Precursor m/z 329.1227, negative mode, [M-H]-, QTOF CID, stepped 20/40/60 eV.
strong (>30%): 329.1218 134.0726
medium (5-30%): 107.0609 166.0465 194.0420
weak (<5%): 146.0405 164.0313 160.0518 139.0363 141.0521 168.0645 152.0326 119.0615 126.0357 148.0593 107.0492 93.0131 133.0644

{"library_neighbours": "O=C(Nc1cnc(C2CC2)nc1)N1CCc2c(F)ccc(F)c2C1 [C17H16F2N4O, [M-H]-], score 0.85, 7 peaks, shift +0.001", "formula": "C17H16F2N4O", "fragments": "194.0420 C10H6F2NO-; 166.0465 C9H6F2N-; 146.0405 C9H5FN-; 134.0726 C7H8N3-; 107.0609 C6H7N2-", "smiles": "O=C(Nc1cnc(C2CC2)nc1)N1CCc2c(F)cc(F)cc2C1"}
